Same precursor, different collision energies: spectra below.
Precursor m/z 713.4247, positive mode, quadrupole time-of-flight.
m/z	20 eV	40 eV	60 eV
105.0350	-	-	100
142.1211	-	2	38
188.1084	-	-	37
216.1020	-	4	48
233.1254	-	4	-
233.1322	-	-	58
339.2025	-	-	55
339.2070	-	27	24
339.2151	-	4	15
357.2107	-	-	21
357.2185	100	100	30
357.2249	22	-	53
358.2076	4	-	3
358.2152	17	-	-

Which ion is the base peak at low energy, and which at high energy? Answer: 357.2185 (C21H29N2O3+) and 105.0350 (C7H5O+), respectively.
- Adduct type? [2M+H]+
- Assign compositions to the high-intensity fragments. 357.2185 C21H29N2O3+; 339.2070 C21H27N2O2+; 105.0350 C7H5O+
- What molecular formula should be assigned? C21H28N2O3
- What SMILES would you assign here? c1ccc(C(=O)N2CCC(C(=O)N3CCC(O)C34CCCC4)CC2)cc1
